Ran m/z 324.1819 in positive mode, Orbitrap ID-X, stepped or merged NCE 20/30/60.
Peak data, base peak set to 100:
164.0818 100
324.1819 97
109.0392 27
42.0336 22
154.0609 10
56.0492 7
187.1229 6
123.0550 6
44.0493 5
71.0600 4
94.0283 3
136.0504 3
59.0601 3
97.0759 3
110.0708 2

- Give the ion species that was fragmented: [M+H]+
- Formula: C18H21N5O
- SMILES: CC(C)c1nc2ccccc2n1C1CN(c2cc(=O)n(C)cn2)C1
